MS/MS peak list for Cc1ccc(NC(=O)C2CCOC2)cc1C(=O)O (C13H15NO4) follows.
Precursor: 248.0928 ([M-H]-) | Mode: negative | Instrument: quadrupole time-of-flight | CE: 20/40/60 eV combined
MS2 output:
# dominant (>30%)
204.1030
# intermediate (5-30%)
84.0443 106.0651 114.0556
# minor (<5%)
248.0934
